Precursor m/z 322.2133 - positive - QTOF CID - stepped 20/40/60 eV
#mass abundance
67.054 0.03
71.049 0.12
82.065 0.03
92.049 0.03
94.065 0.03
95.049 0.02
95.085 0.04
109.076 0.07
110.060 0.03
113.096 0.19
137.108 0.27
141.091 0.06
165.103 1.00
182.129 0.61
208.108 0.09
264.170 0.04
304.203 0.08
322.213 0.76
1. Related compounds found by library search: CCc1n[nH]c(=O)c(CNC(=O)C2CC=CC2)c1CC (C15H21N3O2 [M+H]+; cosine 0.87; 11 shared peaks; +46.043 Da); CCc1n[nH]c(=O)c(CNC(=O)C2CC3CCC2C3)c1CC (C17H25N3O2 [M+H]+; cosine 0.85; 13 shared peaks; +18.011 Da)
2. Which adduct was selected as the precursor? [M+H]+
3. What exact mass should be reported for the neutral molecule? 321.2052
4. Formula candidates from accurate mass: C14H28FN3O4 (-1.1 ppm), C17H27N3O3 (+2.4 ppm), C16H32ClNO3 (-3.3 ppm), C15H24FN7 (-5.3 ppm); 14 CHNOPSFCl formulas within 10 ppm
5. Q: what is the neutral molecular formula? C17H27N3O3
6. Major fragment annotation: 182.129 C9H16N3O+, 165.103 C9H13N2O+, 137.108 C8H13N2+
7. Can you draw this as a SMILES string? CCc1n[nH]c(=O)c(CNC(=O)C2CCCOC2CC)c1CC
